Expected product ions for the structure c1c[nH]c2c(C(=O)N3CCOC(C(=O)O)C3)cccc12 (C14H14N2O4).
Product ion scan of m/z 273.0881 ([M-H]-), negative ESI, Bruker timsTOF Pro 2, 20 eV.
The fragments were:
87.0092 25
116.0505 2
160.0404 20
185.0719 85
229.0989 37
273.0889 100
